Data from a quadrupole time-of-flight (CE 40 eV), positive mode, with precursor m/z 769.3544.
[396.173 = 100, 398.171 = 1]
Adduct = [2M+Na]+
Neutral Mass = 373.1824
Formula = C20H27N3O2S
